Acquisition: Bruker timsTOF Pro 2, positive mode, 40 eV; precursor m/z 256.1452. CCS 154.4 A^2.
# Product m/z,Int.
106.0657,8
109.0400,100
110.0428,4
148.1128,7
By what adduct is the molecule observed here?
[M+H]+
Calculate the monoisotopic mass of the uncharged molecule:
255.1372
Q: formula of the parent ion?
C15H18N3O+
Product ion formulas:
148.1128 C10H14N+; 109.0400 C5H5N2O+; 106.0657 C7H8N+
Proposed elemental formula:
C15H17N3O
Calculate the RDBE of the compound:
9
Present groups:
amide, benzene ring, pyrazole
Connectivity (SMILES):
Cc1cc(C(=O)N2CCCCc3ccccc32)[nH]n1
